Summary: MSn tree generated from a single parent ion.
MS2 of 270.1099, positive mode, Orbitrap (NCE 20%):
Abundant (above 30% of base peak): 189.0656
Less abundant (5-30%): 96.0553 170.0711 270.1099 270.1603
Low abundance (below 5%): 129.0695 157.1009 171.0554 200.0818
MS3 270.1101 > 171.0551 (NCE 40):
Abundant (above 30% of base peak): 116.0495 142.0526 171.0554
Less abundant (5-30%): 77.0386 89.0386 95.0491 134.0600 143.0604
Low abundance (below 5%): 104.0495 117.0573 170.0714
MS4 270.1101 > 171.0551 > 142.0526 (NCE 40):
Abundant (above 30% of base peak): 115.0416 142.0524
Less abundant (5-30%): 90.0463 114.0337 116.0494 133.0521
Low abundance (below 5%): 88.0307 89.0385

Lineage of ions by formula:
C12H12N7O+ -(C2H5N5)-> C10H7N2O+ -(CHO)-> C9H6N2+
Q: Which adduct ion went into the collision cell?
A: [M+H]+
Q: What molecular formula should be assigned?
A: C12H11N7O
Q: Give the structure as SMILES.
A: c1(-n2ccc(C(=O)NCc3nn[nH]n3)n2)ccccc1
